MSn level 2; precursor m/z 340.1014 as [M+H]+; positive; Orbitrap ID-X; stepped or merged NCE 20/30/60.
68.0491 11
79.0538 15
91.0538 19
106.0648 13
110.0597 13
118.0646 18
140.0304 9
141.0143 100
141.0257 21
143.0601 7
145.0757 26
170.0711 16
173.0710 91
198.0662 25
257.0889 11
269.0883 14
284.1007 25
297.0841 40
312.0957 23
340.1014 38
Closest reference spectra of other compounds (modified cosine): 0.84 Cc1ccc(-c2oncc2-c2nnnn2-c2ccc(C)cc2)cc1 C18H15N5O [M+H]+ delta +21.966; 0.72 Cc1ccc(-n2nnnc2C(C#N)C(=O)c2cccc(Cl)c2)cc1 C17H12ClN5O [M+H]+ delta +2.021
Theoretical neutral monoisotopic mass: 339.0932
Q: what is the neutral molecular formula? C17H11F2N5O
Annotate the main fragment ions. 91.0538 C7H7+; 79.0538 C6H7+
Q: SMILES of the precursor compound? c1(C)ccc(-n2nnnc2-c2cnoc2-c2ccc(F)cc2F)cc1
